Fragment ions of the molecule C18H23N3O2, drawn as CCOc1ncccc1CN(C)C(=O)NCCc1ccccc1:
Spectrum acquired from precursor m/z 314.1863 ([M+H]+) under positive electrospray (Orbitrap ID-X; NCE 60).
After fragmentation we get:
{80.0490, 241} <C5H6N+>,{92.0490, 25} <C6H6N+>,{96.0439, 25} <C5H6NO+>,{105.0694, 67} <C8H9+>,{108.0439, 999} <C6H6NO+>,
{110.0595, 174} <C6H8NO+>,{136.0752, 93} <C8H10NO+>
